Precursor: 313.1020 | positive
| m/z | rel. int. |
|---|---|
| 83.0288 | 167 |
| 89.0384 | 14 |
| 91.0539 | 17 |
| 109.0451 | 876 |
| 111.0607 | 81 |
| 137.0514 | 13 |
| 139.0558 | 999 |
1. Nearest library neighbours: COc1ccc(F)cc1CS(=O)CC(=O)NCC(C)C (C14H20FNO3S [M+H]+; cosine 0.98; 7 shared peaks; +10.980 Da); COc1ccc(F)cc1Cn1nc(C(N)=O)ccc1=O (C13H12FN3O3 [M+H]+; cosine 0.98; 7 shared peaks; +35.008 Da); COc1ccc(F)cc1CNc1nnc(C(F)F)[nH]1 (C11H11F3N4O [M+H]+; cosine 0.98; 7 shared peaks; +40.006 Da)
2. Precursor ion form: [M+H]+
3. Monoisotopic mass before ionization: 312.0944
4. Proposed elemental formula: C14H17FN2O3S
5. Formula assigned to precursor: C14H18FN2O3S+
6. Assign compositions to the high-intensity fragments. 139.0558 C8H8FO+; 111.0607 C7H8F+; 109.0451 C7H6F+; 83.0288 C5H4F+
7. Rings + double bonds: 7
8. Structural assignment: COc1ccc(F)cc1CSCC(=O)NC(=O)NC1CC1
9. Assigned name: 3-cyclopropyl-1-(2-{[(5-fluoro-2-methoxyphenyl)methyl]sulfanyl}acetyl)urea
10. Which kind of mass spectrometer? Bruker timsTOF Pro 2
11. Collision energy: stepped 20/40/60 eV
12. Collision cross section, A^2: 160.2
